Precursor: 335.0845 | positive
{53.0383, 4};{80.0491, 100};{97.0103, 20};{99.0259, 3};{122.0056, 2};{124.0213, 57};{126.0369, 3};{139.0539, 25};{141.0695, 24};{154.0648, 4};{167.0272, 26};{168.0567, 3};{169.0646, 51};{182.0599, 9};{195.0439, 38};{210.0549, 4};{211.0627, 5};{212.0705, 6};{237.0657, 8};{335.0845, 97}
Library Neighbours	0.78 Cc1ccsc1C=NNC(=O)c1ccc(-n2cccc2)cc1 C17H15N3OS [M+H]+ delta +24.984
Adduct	[M+H]+
Candidate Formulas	C18H16ClFO3 (+0.1 ppm), C19H14N2O2S (-1.1 ppm), C8H19FN4O5S2 (-2.6 ppm), C21H15ClO2 (+3.5 ppm), C16H15FN2O3S (-4.5 ppm); 50 CHNOPSFCl formulas within 5 ppm
Formula	C19H14N2O2S
Smiles	Cc1ccsc1C=NNC(=O)c1cc2c(ccc3ccccc32)o1
Instrument	Orbitrap ID-X
Collision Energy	stepped or merged NCE 20/30/60
